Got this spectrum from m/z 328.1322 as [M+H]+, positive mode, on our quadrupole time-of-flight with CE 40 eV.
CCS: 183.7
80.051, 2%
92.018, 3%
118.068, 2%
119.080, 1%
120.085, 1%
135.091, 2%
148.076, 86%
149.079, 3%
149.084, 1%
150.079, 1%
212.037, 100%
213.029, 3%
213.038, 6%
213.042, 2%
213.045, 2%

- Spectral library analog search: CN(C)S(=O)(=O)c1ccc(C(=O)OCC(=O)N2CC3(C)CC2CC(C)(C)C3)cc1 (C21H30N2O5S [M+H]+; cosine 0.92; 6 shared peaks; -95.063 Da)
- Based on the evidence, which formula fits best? C14H21N3O4S
- Major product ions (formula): 212.037 C9H10NO3S+; 148.076 C9H10NO+; 92.018 C2H6NOS+
- Which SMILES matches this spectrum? CCNC(=O)C(C)NC(=O)c1ccc(S(=O)(=O)N(C)C)cc1
- What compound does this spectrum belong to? 2-{[4-(dimethylsulfamoyl)phenyl]formamido}-N-ethylpropanamide
